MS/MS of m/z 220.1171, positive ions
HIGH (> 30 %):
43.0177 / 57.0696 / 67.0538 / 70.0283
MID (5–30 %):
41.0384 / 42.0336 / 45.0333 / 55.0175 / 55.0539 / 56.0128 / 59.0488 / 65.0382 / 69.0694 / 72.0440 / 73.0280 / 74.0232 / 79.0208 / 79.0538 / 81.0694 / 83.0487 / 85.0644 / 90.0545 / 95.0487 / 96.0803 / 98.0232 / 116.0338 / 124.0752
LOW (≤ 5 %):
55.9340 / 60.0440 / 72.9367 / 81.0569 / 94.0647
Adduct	[M+H]+
Formula	C9H17NO5
Fragments	70.0283 C3H4NO+; 67.0538 C5H7+; 43.0177 C2H3O+
Diagnostic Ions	57.0696 = butyl cation
Np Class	Amino acids and Peptides > Small peptides
Smiles	CC(C)(CO)C(O)C(=O)NCCC(=O)O
Name	pantothenic acid
Instrument	Orbitrap ID-X
Collision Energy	NCE 60%
